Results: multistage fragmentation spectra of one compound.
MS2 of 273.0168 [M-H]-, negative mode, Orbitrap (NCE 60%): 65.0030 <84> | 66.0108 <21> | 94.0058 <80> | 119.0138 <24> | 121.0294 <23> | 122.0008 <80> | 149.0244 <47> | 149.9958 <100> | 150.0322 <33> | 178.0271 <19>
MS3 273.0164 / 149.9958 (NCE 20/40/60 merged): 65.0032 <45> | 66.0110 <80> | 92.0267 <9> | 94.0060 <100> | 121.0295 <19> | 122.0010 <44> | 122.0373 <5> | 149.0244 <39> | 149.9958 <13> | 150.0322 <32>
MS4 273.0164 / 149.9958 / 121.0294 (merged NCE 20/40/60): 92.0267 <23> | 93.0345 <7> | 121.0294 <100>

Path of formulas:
C11H10ClO6-, minus C4H8ClO2 gives C7H2O4-
1. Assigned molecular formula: C11H11ClO6
2. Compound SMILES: COc1c(O)c(Cl)c2c(c1O)C(=O)OC(C)C2O
